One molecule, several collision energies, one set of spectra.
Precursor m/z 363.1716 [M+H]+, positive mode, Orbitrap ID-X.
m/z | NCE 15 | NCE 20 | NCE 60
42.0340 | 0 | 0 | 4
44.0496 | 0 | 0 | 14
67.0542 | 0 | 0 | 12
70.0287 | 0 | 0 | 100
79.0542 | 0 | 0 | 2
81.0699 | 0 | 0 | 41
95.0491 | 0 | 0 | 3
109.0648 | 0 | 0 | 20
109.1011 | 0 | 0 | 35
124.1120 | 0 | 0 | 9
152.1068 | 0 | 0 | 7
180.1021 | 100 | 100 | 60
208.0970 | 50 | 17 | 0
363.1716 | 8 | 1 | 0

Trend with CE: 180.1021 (C10H14NO2+) dominant early, 70.0287 (C3H4NO+) dominant late.
Identify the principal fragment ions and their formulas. 208.0970 C11H14NO3+, 180.1021 C10H14NO2+, 109.0648 C7H9O+, 81.0699 C6H9+, 70.0287 C3H4NO+, 67.0542 C5H7+, 44.0496 C2H6N+. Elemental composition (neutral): C19H23FN2O4. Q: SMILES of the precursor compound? CCOc1cc(F)ccc1NC(=O)C(C)N1C(=O)C2CCCCC2C1=O. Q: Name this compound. 2-(1,3-dioxo-octahydro-1H-isoindol-2-yl)-N-(2-ethoxy-4-fluorophenyl)propanamide.
